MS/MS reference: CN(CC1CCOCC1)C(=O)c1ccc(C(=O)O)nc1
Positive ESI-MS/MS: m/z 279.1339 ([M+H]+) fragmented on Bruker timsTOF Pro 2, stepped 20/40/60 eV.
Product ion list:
**30-100%** 99.0807 [C6H11O+],156.1019 [C8H14NO2+],233.1287 [C13H17N2O2+],261.1232 [C14H17N2O3+],279.1343 [C14H19N2O4+]
**5-30%** 69.0695 [C5H9+],78.0340 [C5H4N+],79.0540 [C6H7+],81.0698 [C6H9+],82.0651 [C5H8N+],97.0652 [C6H9O+],110.0964 [C7H12N+],150.0189 [C7H4NO3+],235.1409
**0-5%** 106.0291 [C6H4NO+],122.0234 [C6H4NO2+],128.1071 [C7H14NO+],251.1401 [C13H19N2O3+]
CCS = 171.0
